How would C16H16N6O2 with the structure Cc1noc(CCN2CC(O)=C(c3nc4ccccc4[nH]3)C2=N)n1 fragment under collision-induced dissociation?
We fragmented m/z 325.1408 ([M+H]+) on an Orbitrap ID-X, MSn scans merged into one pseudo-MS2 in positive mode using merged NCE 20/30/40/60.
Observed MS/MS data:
m/z 111.055(143)[C5H7N2O+]  143.060(185)[C9H7N2+]  158.071(234)[C9H8N3+]  170.071(557)[C10H8N3+]  198.066(133)[C11H8N3O+]  215.093(1000)[C11H11N4O+]  227.093(176)[C12H11N4O+]  325.141(819)[C16H17N6O2+]
